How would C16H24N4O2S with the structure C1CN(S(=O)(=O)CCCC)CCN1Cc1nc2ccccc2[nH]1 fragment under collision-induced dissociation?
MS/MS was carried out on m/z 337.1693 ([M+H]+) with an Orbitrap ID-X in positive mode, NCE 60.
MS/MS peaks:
strong (>30%): 97.076 [C5H9N2+] 131.060 [C8H7N2+] 219.116 [C9H19N2O2S+]
medium (5-30%): 56.049 [C3H6N+] 57.069 [C4H9+] 98.083 [C5H10N2+] 99.091 [C5H11N2+] 104.049
